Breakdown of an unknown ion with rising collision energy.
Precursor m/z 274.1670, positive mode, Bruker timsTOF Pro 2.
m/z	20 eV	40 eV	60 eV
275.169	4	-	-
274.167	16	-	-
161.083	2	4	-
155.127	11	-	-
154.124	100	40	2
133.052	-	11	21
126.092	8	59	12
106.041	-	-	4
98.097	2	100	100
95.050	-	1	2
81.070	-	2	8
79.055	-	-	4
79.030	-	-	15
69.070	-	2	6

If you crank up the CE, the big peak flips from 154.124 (C9H16NO+) to 98.097 (C6H12N+).
adduct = [M+H]+
formula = C14H19N5O
smiles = N#Cc1nccnc1NCCCN1CCCCCC1=O
